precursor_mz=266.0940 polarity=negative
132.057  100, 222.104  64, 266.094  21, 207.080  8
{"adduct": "[M-H]-", "candidate_formulas": "C15H13N3O2 (+1.9 ppm), C12H14FN3O3 (-2.4 ppm), C7H14F5N3O2 (+2.5 ppm), C10H14ClN7 (+5.1 ppm), C8H10FN9O (+7.6 ppm); 19 CHNOPSFCl formulas within 10 ppm", "formula": "C15H13N3O2", "fragments": "222.104 C14H12N3-; 132.057 C7H6N3-", "neutral_losses": "CO2 (carbon dioxide) to 222.104", "smiles": "CN(Cc1ccc(C(=O)O)cc1)c1ccc(C#N)cn1", "instrument": "Bruker timsTOF Pro 2", "collision_energy": "20 eV"}
